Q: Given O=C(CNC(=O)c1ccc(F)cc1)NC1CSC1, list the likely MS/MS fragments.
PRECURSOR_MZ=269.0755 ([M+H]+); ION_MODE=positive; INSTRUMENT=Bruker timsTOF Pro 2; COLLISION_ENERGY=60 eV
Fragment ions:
73.0108 (8) [C3H5S+]
74.0163 (11)
75.0240 (22)
95.0298 (100) [C6H4F+]
123.0248 (33) [C7H4FO+]
123.0363 (5)
CCS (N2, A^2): 161.7
